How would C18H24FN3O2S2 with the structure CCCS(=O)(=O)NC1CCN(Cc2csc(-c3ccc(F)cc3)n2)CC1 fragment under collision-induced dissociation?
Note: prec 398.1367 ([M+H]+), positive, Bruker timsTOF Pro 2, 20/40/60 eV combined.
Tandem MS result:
high (>30%): 192.0283; 398.1377 | mid (5-30%): 70.9953; 122.0404; 194.0268; 275.1014 | low (<5%): 165.0169; 82.0654
